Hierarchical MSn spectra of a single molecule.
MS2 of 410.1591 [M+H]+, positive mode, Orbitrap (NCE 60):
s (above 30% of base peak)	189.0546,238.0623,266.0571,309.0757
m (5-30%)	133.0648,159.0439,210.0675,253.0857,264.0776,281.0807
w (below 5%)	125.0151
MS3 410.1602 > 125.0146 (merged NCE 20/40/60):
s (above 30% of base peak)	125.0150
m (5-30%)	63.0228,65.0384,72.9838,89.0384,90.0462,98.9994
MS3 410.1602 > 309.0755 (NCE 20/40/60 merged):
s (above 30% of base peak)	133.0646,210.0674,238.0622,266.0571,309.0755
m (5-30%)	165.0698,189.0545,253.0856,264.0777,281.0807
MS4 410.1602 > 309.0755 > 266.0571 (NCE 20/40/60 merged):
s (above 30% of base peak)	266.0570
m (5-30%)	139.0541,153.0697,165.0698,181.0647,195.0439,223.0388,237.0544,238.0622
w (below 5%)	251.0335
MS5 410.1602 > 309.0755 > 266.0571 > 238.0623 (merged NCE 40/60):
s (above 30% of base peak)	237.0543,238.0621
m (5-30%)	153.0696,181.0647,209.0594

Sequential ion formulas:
C23H24NO6+ -(C5H11NO)-> C18H13O5+ -(C2H3O)-> C16H10O4+ -(CO)-> C15H10O3+
FORMULA: C23H23NO6
CLASS: 1-benzopyrans
SMILES: COc1ccc2c(=O)c(Oc3ccc(C(=O)NCC4CCCO4)cc3)c(C)oc2c1
